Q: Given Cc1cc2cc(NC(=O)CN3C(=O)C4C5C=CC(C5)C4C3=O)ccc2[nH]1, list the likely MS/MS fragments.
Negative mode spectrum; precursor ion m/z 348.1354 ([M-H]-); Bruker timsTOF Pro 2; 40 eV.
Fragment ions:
m_z: 96.010 | h: 40 | ion: C4H2NO2-; m_z: 110.025 | h: 7 | ion: C5H4NO2-; m_z: 145.076 | h: 10 | ion: C9H9N2-; m_z: 171.055 | h: 7 | ion: C10H7N2O-; m_z: 185.073 | h: 5 | ion: C11H9N2O-; m_z: 282.090 | h: 100 | ion: C15H12N3O3-
